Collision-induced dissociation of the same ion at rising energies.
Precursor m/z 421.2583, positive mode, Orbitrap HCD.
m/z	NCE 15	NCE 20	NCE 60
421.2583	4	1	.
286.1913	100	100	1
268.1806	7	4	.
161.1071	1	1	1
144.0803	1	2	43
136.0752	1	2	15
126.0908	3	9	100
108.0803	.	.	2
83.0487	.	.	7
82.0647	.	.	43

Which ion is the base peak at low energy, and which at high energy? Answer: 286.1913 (C17H24N3O+) and 126.0908 (C7H12NO+), respectively.
Adduct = [M+H]+
Formula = C25H32N4O2
Smiles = [nH]1cc(CCNC(=O)CC2CCN(C(=O)c3[nH]c(C)c(C)c3C)CC2)c2ccccc12
